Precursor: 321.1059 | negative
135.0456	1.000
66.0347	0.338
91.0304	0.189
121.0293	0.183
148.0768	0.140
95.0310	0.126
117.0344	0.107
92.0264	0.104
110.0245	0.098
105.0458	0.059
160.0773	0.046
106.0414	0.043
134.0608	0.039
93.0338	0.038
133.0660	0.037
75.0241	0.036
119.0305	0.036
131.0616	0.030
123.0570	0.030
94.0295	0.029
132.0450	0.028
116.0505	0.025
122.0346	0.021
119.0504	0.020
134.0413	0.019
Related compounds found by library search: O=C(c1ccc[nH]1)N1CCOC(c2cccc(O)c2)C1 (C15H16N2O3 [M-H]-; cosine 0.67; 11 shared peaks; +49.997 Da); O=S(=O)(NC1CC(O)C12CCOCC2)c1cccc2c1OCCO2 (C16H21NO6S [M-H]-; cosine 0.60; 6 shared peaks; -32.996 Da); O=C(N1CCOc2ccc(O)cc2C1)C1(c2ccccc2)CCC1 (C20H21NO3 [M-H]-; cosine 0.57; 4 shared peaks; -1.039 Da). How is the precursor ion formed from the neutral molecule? [M-H]-. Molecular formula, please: C16H16F2N2O3. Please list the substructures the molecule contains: amide; benzene ring; morpholine. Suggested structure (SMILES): O=C(c1ccc[nH]1)N1CCOC(c2cccc(OC(F)F)c2)C1. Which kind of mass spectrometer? Bruker timsTOF Pro 2. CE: 60 eV. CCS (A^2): 168.3.
